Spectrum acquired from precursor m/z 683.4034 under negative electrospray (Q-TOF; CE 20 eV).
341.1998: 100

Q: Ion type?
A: [2M-H]-
Q: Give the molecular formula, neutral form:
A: C19H26N4O2
Q: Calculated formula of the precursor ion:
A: C38H51N8O4-
